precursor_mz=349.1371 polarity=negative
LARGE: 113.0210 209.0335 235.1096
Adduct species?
[M-H]-
State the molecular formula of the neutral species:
C18H20F2N2O3
Please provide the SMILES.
CCc1cc(C(=O)NC(CC)C(O)c2c(F)cccc2F)cc(=O)[nH]1
Which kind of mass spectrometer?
Orbitrap ID-X
CE:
30% (normalized)
